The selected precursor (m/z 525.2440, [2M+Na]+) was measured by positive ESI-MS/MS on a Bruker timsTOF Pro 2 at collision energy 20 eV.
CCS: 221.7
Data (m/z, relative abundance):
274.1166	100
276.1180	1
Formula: C12H17N3O3
Rdbe: 6
